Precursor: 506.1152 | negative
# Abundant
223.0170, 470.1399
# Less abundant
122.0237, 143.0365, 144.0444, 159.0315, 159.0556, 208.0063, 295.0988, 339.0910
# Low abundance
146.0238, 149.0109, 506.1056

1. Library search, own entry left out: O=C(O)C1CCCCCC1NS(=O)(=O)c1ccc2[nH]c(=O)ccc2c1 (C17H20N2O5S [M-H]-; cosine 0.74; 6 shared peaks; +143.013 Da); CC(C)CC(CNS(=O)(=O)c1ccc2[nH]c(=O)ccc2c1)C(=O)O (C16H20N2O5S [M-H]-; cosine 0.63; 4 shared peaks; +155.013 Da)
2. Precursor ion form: [M+Cl]-
3. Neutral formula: C23H25N3O6S
4. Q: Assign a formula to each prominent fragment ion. 470.1399 C23H24N3O6S-
5. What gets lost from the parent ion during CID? ClH (hydrogen chloride) to 470.1399
6. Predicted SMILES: COc1ccc(NC(=O)C2CCN(S(=O)(=O)c3ccc4[nH]c(=O)ccc4c3)CC2)c(OC)c1
7. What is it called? N-(2,4-dimethoxyphenyl)-1-[(2-oxo-1,2-dihydroquinolin-6-yl)sulfonyl]piperidine-4-carboxamide
8. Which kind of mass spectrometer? Orbitrap ID-X
9. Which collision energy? stepped or merged NCE 15/20/60
